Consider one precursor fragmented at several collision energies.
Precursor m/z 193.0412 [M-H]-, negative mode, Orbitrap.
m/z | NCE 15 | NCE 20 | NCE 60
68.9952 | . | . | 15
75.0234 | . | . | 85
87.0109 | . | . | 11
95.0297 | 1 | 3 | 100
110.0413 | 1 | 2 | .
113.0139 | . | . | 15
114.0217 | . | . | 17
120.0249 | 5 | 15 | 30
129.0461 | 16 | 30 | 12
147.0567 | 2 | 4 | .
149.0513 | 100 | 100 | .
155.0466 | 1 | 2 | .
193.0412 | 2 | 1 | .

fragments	149.0513 C8H6FN2-; 129.0461 C8H5N2-; 120.0249 C7H3FN-; 114.0217 C7H2N2-; 113.0139 C7HN2-
formula	C9H7FN2O2
smiles	Cn1ncc2ccc(F)c(C(=O)O)c21
